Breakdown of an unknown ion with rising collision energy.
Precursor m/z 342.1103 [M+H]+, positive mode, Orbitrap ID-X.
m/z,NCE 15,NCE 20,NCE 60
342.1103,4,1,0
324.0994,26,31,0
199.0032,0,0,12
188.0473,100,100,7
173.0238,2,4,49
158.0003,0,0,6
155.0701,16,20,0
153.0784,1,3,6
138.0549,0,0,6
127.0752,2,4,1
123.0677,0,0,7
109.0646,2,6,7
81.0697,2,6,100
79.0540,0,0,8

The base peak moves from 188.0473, C8H11ClNO2+, at the lowest energy to 81.0697, C6H9+, at the highest.
{"fragments": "324.0994 C16H19ClNO4+, 188.0473 C8H11ClNO2+, 173.0238 C10H5O3+, 155.0701 C8H11O3+, 81.0697 C6H9+", "formula": "C16H20ClNO5", "smiles": "COc1cc(NC(=O)C2CCCCC2C(=O)O)c(OC)cc1Cl"}
